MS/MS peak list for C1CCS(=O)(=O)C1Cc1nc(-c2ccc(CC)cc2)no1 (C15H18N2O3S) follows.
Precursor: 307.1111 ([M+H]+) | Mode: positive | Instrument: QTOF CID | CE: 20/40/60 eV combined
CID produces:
mass | height | label
--- | --- | ---
81.033 | 23 | 
85.010 | 6 | C4H5S+
97.011 | 100 | 
99.044 | 12 | 
115.022 | 73 | C5H7OS+
125.006 | 19 | 
143.017 | 89 | 
147.092 | 42 | C9H11N2+
161.027 | 88 | 
CCS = 170.2
